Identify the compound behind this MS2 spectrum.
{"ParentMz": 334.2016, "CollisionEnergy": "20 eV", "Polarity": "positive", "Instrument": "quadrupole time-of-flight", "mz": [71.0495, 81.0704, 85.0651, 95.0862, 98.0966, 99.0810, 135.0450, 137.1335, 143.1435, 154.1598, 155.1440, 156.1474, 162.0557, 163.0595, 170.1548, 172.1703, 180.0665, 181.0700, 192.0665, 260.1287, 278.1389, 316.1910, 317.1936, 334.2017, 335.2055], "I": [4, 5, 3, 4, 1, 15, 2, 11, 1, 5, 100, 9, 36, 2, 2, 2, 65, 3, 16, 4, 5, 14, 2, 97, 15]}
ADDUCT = [M+H]+
NEUTRAL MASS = 333.1940
FRAGMENTS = 192.0665 C10H10NO3+; 180.0665 C9H10NO3+; 162.0557 C9H8NO2+; 155.1440 C10H19O+; 99.0810 C6H11O+
FORMULA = C19H27NO4
RDBE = 7
SMILES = CC(C)(C)C1OCCCC1CNC(=O)Cc1cccc(C(=O)O)c1
